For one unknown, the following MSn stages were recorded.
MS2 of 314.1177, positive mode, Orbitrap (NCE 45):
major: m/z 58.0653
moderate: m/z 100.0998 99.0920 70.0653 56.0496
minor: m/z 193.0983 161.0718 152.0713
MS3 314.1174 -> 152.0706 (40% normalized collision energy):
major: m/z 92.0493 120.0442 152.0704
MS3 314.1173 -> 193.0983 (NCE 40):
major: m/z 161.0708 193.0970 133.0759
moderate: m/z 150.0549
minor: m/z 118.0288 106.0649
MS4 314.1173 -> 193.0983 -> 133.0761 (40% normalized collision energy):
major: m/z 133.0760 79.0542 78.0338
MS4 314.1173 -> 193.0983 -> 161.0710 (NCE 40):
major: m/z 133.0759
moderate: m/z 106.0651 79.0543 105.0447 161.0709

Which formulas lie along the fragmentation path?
C13H20N3O4S+ -(C5H10N2O2S)-> C8H10NO2+
Q: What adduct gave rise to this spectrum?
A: [M+H]+
Q: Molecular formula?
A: C13H19N3O4S
Q: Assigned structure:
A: COC(=O)c1ccc(S(=O)(=O)N2CCN(C)CC2)nc1C
